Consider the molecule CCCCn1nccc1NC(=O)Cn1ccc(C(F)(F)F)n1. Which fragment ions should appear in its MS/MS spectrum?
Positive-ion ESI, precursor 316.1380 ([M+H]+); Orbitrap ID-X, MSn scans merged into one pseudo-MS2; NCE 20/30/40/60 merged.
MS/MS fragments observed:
    42.034:98
    68.037:90
    69.045:478
    79.029:117
    84.055:595
    94.040:78
    96.055:764
    124.050:797
    125.034:103
    149.032:548
    152.118:105
    157.021:238
    195.048:114
    200.057:146
    222.059:109
    238.074:113
    240.069:168
    242.065:343
    260.075:476
    316.138:1000
